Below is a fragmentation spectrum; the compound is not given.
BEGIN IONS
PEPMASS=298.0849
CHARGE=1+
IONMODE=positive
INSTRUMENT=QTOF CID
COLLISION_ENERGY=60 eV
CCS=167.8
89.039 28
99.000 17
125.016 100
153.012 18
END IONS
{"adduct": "[M+H]+", "fragments": "125.016 C7H6Cl+, 89.039 C7H5+", "formula": "C14H16ClNO4", "rdbe": "7", "groups": "carboxylic acid; amide; alcohol; benzene ring; piperidine; aryl chloride", "smiles": "Cc1ccc(C(=O)N2CCC(O)(C(=O)O)CC2)cc1Cl"}
